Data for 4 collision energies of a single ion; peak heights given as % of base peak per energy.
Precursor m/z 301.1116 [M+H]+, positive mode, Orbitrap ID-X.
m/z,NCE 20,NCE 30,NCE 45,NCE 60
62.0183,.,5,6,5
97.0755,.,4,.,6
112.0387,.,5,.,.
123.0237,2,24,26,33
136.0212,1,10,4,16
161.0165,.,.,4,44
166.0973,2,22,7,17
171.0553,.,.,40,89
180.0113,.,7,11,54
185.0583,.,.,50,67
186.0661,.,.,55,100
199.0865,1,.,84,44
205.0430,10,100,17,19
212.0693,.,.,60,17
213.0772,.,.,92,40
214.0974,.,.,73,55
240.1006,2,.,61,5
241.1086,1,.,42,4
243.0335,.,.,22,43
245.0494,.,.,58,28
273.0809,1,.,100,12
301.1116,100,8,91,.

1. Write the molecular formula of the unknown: C15H16N4OS
2. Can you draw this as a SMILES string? CCOc1ccc(-c2ccc3nnc(SCC)n3n2)cc1
